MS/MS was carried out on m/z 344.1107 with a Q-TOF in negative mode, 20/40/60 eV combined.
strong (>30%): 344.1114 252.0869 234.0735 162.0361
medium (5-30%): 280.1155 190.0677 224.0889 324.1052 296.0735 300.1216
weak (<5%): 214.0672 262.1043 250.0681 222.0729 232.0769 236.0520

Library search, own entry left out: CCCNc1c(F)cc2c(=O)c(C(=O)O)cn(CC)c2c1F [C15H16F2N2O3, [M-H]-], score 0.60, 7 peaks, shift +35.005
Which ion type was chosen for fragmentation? [M-H]-
Possible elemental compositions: C19H17F2NO3 (+0.9 ppm), C12H22F2NO6P (+7.8 ppm), C9H21FN5O6P (-9.8 ppm); 67 CHNOPSFCl formulas within 10 ppm
Chemical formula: C19H17F2NO3
Identify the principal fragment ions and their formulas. 324.1052 C19H15FNO3-; 300.1216 C18H16F2NO-; 296.0735 C17H11FNO3-; 190.0677 C11H9FNO-; 162.0361 C9H5FNO-
Substructure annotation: carboxylic acid; amide; benzene ring; aryl fluoride
Annotation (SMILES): c1(F)ccc(C2(C(=O)Nc3cc(C(=O)O)ccc3C)CCC2)c(F)c1
